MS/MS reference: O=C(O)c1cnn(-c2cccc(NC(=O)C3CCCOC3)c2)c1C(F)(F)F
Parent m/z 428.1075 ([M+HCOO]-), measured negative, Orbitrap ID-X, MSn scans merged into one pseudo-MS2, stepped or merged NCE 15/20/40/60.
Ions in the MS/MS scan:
Tall, 30-100%: 338.112 [C16H15F3N3O2-] 382.102 [C17H15F3N3O4-] | Medium, 5-30%: 107.061 122.024 186.047 203.095 [C12H13NO2-] 219.113 291.095 | Short, 0-5%: 99.045 [C5H7O2-] 235.084 298.100 [C16H13FN3O2-] 320.101 [C16H13F3N3O-]
